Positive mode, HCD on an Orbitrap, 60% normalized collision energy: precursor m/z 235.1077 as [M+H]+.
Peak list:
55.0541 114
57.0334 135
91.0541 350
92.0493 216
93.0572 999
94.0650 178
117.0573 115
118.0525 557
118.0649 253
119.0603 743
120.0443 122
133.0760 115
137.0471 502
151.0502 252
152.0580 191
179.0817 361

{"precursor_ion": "C12H15N2O3+", "formula": "C12H14N2O3", "smiles": "CC1Nc2ccc(C(=O)O)cc2NC(=O)C1C"}
